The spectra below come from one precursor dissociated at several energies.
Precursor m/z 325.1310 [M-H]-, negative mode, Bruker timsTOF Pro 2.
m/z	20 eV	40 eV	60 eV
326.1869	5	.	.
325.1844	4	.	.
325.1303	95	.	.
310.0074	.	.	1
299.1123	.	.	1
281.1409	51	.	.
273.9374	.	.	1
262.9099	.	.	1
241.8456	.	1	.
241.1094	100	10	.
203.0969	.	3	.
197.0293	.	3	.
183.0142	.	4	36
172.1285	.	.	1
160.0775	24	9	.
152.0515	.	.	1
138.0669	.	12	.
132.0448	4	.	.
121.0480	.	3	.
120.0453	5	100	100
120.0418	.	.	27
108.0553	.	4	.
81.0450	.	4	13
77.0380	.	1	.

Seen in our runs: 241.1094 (C13H13N4O-) tops the low-energy scan, 120.0453 (C7H6NO-) tops the high-energy scan.
1. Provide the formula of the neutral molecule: C17H18N4O3
2. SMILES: O=C(O)c1cccc(C(=O)NCc2nnc(C3CC3)n2C2CC2)c1
